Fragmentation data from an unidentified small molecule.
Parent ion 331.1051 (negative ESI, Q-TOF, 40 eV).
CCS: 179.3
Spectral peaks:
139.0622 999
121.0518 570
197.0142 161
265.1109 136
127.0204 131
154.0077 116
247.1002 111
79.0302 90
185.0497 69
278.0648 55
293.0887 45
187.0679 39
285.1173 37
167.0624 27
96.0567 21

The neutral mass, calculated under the [M-H]- assumption, is 331.1051 + 1.0073 = 332.1124 Da.
Taking C13H18F2N4O2S from the 74 candidates at 10 ppm (+1.6 ppm error, RDBE 6).
Top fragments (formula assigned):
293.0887 C10H15F2N4O2S-, loss of C3H2
278.0648 C12H11FN4OS-, loss of CH6FO
265.1109 C12H14FN4O2-, loss of CH3FS
247.1002 C12H12FN4O-, loss of CH5FOS
197.0142 C6H5N4O2S-, loss of C7H12F2
185.0497 C6H9N4OS-, loss of C7H8F2O
154.0077 C5H4N3OS-, loss of C8H13F2NO
139.0622 C5H7N4O-, loss of C8H10F2OS
121.0518 C5H5N4-, loss of C8H12F2O2S
For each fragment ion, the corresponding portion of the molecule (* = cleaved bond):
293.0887 *C(CC(*)(F)F)C(=O)Nc1c(C(N)=O)c(SC)nn1C
185.0497 *Nc1c(C(N)=O)c(SC)nn1C
139.0622 *Nc1c(C(N)=O)c(*)nn1C
Formula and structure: C13H18F2N4O2S; CSc1nn(C)c(NC(=O)C2CCCC(F)(F)C2)c1C(N)=O
